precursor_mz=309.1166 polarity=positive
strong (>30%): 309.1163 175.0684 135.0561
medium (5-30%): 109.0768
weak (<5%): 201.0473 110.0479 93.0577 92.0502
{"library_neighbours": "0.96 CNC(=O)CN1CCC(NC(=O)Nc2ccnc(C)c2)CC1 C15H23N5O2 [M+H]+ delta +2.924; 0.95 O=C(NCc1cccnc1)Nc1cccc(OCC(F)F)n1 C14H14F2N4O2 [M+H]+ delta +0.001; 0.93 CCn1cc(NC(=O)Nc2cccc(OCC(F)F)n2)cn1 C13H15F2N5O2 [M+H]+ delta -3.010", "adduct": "[M+H]+", "formula": "C14H14F2N4O2", "fragments": "175.0684 C7H9F2N2O+", "smiles": "c1cc(NC(=O)NCc2ccncc2)nc(OCC(F)F)c1", "instrument": "Bruker timsTOF Pro 2", "collision_energy": "20 eV", "ccs": "171.3"}
